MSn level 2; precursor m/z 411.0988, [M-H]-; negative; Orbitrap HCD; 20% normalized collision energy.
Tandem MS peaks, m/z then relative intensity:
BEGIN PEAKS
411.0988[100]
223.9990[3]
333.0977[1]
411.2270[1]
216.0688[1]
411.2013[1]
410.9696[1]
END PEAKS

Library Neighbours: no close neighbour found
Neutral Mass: 412.1068
Formula: C19H19F3N2O3S
Precursor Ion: C19H18F3N2O3S-
Smiles: Cc1ccc(N2CC(CNS(=O)(=O)c3cccc(C(F)(F)F)c3)CC2=O)cc1
